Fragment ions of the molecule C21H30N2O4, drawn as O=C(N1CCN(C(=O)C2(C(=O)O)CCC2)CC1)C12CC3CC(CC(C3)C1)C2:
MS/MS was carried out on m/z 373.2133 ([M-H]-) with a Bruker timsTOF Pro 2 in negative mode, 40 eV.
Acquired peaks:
mz	I	annotation
96.046	6	C5H6NO-
97.066	7
124.077	100	C7H10NO-
178.124	9	C11H16NO-
204.139	6	C13H18NO-
247.182	55	C15H23N2O-
329.224	15	C20H29N2O2-
